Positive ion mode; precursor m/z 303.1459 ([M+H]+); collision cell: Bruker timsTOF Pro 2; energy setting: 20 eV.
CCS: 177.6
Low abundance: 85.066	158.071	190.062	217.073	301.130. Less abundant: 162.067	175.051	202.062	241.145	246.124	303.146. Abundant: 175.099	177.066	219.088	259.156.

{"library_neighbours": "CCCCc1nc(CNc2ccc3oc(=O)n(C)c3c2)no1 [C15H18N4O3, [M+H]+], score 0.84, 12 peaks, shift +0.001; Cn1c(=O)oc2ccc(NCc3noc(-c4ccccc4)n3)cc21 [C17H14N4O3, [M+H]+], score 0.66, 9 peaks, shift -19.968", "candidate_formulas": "C15H18N4O3 (+2.4 ppm), C9H20F2N4O5 (-5.1 ppm), C10H19ClN8O (+5.3 ppm), C14H22O7 (+6.9 ppm), C11H24ClFN2O4 (-7.4 ppm); 32 CHNOPSFCl formulas within 10 ppm", "formula": "C15H18N4O3", "fragments": "259.156 C14H19N4O+; 219.088 C10H11N4O2+; 177.066 C9H9N2O2+; 175.051 C9H7N2O2+", "smiles": "CC(C)Cc1nc(CNc2ccc3oc(=O)n(C)c3c2)no1"}
